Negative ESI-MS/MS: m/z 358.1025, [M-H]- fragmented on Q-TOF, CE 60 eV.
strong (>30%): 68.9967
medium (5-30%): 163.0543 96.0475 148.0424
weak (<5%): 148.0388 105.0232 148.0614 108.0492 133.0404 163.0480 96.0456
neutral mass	359.1093
candidate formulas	C15H16F3N3O4 (+1.4 ppm), C9H17F3N7O3P (+4.2 ppm), C12H17N5O8 (+5.7 ppm); 91 CHNOPSFCl formulas within 10 ppm
formula	C15H16F3N3O4
precursor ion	C15H15F3N3O4-
fragments	148.0388 C6H5F3N-; 133.0404 C7H5N2O-; 68.9967 CF3-
smiles	Cc1occc1-c1cc(NC(=O)N2CCC(O)(C(F)(F)F)CC2)no1
